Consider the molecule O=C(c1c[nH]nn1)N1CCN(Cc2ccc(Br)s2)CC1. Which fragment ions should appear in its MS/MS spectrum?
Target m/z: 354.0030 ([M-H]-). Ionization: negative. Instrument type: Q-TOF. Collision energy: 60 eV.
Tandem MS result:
{78.9195 Th / 100 "Br-" | 160.9061 Th / 11 "C4H2BrS-" | 137.0460 Th / 7 "C5H5N4O-" | 95.0126 Th / 6 "C3HN3O-" | 178.0763 Th / 6 | 80.9795 Th / 5 "C4HS-" | 110.0080 Th / 5 "C5H4NS-" | 98.0374 Th / 4 "C3H4N3O-" | 174.9935 Th / 3 | 109.0402 Th / 2 "C5H5N2O-"}
